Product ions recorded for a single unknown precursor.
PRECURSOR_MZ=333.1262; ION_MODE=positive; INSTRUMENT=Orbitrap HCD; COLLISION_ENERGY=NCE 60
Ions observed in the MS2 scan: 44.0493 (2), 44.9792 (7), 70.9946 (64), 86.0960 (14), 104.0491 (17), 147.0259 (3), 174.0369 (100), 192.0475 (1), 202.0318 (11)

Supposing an [M+H]+ ion, M works out to 333.1262 - 1.0073 = 332.1189 Da.
A 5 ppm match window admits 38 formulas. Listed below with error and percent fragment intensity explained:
C11H21N6O2PS +1.5 ppm, 95%
C17H20N2O3S -1.6 ppm, 100%
C11H19F3N2O6 -1.8 ppm, 60%
C8H22FN6O3PS -2.0 ppm, 92%
C10H17FN8O2S +3.0 ppm, 100%
Tied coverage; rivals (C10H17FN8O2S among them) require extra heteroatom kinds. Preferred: C17H20N2O3S, -1.6 ppm, RDBE 9.
Subformula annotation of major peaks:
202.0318 C11H8NOS+, loss of C6H13NO2
174.0369 C10H8NS+, loss of C7H13NO3
86.0960 C5H12N+, loss of C12H9NO3S; leucine/isoleucine immonium
The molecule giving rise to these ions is CC(C)CC(NC(=O)Cc1csc(-c2ccccc2)n1)C(=O)O (C17H20N2O3S).
